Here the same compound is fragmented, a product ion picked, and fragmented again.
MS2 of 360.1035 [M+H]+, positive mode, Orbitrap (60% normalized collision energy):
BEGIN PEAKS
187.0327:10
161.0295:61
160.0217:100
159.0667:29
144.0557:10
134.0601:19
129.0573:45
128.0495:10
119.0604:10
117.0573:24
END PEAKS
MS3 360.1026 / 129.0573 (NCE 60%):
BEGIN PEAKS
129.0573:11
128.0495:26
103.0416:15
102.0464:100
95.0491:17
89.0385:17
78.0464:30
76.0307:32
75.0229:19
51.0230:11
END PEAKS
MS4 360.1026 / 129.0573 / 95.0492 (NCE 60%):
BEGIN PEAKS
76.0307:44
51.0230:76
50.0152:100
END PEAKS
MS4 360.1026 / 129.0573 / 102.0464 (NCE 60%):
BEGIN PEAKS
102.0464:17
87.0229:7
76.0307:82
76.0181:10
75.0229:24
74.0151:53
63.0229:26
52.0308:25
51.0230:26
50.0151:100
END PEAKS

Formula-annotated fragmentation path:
C18H14N7S+, minus C9H7N6S gives C9H7N+, minus CHN gives C8H6+
1. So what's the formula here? C18H13N7S
2. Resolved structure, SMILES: Cn1cc(-c2ccc3nnc(Sc4ccc5ncccc5c4)n3n2)cn1
